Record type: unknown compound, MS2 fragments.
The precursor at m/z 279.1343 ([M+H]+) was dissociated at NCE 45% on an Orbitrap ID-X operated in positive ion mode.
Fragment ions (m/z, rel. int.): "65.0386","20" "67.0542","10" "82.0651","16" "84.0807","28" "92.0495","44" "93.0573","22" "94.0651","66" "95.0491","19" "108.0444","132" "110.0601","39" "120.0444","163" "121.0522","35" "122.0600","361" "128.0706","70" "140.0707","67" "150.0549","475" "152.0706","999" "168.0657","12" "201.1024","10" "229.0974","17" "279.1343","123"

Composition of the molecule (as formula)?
C14H18N2O4
Resolved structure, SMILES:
COCc1cncc(C(=O)N2CCCC(C(=O)O)C2)c1
